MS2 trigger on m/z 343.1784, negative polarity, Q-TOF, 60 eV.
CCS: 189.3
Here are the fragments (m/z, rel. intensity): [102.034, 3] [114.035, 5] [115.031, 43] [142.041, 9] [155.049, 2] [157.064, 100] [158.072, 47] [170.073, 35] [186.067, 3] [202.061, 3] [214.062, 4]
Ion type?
[M-H]-
Neutral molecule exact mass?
344.1848
Formulas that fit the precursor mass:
C15H31ClF2N2S (-2.3 ppm), C18H24N4O3 (+2.4 ppm), C18H32O2S2 (+3.8 ppm), C14H28F3N2O2P (+4.7 ppm); 41 CHNOPSFCl formulas within 10 ppm
Formula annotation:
C18H24N4O3
What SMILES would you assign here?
Cc1nc(-c2cccc(C(=O)OCC(=O)N(C(C)C)C(C)C)c2)n[nH]1
